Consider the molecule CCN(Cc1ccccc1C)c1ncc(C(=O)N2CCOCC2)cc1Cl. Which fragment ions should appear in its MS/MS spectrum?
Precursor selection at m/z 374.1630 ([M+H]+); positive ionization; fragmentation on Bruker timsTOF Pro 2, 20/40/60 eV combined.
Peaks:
{77.039, 7} {79.055, 6} {103.055, 6} {105.071, 100} {114.056, 4} {183.033, 5} {374.164, 3}.
